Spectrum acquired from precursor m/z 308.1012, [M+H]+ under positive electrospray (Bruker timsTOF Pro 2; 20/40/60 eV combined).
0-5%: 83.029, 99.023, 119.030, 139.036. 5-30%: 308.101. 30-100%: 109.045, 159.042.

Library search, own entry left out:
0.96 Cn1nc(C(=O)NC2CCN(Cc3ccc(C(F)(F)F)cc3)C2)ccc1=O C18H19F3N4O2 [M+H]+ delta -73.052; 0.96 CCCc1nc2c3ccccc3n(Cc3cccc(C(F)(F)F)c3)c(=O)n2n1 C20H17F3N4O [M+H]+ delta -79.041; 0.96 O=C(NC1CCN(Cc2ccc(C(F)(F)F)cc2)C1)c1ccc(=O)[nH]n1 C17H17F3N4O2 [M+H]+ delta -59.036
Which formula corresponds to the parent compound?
C15H12F3N3O
Proposed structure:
Cc1nn(Cc2ccc(C(F)(F)F)cc2)c(=O)c(C#N)c1C
